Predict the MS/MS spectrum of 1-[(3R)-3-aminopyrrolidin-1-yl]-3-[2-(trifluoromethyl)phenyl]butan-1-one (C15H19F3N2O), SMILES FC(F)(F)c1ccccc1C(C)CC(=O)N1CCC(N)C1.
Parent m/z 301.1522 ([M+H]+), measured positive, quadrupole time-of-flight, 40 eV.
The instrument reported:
mz = 87.0928, 133.0456, 147.0614, 153.0519, 159.0424, 171.0924, 173.0580, 213.1030
relative abundance = 20, 41, 28, 100, 71, 26, 61, 27
label = C4H11N2+, -, -, -, C8H6F3+, -, C9H8F3+, C13H13N2O+
